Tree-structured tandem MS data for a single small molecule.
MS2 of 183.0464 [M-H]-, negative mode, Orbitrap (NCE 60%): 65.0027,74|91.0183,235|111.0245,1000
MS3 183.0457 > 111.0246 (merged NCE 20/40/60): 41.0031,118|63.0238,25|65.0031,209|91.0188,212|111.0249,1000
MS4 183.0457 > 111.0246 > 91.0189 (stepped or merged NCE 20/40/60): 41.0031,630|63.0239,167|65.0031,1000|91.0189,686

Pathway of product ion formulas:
C9H8FO3- -(C3H4O2)-> C6H4FO- -(FH)-> C6H3O-
FORMULA	C9H9FO3
NAME	2-(2-fluorophenoxy)propanoic acid
SMILES	OC(=O)C(C)Oc1ccccc1F
